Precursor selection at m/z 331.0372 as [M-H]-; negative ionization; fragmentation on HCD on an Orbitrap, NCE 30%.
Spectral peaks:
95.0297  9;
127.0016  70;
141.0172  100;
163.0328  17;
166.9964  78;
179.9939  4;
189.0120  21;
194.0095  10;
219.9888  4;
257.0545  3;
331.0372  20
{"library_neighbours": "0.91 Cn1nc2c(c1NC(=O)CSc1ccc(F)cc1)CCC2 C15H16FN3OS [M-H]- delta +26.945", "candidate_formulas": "C16H13FN2OS2 (-2.6 ppm), C10H19Cl2N2O4P (-4.4 ppm), C8H7ClF2N10O (-4.9 ppm); 56 CHNOPSFCl formulas within 5 ppm", "formula": "C16H13FN2OS2", "smiles": "Cc1nc2cc(NC(=O)CSc3ccc(F)cc3)ccc2s1"}
